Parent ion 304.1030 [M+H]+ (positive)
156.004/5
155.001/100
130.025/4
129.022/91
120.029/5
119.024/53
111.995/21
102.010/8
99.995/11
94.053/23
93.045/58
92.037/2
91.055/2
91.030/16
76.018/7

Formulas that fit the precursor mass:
C13H16ClF2N3O (+2.4 ppm), C10H14FN5O5 (-7.2 ppm), C6H13ClF3N9 (+7.5 ppm), C11H18N3O5P (-8.9 ppm), C16H17NO3S (+9.3 ppm); 43 CHNOPSFCl formulas within 10 ppm
What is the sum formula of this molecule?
C13H16ClF2N3O
From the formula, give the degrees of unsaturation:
6
Tentative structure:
CC1(NC(=O)Nc2cncc(Cl)c2)CCC(F)(F)CC1
Instrument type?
Bruker timsTOF Pro 2
Energy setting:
60 eV
Collision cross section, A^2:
175.8
